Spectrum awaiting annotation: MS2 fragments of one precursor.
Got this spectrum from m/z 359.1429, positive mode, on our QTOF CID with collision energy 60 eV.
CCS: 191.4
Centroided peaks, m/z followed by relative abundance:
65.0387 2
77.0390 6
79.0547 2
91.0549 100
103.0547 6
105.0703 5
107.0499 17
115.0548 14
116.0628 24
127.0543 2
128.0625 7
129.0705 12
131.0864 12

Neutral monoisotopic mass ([M+H]+): 359.1429 - 1.0073 = 358.1356 Da
We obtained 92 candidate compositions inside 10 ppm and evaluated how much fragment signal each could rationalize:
C19H19F5O 0.0 ppm, 100%
C27H18O -0.4 ppm, 100%
C19H22N2O3S +1.4 ppm, 100%
C11H18N8O6 +1.9 ppm, 100%
C24H19FO2 -3.6 ppm, 100%
In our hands C19H22N2O3S and C27H18O covered the product ions equally; we went with C19H22N2O3S (+1.4 ppm, RDBE 10).
Can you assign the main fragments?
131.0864 C10H11+, loss of C9H12N2O3S
129.0705 C10H9+, loss of C9H14N2O3S
128.0625 C10H8+, loss of C9H15N2O3S
116.0628 C9H8+, loss of C10H15N2O3S
115.0548 C9H7+, loss of C10H16N2O3S
105.0703 C8H9+, loss of C11H14N2O3S
103.0547 C8H7+, loss of C11H16N2O3S
91.0549 C7H7+, loss of C12H16N2O3S; benzyl/tropylium
77.0390 C6H5+, loss of C13H18N2O3S; phenyl
Give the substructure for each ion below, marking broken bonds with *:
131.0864 *C1CC(c2ccccc2)C1
129.0705 *C1CC(c2ccccc2)C1
116.0628 *CC(C*)c1ccccc1
115.0548 *CC(C*)c1ccccc1
Structure: CS(=O)(=O)c1ccc(CNC(=O)NC2CC(c3ccccc3)C2)cc1 (C19H22N2O3S).
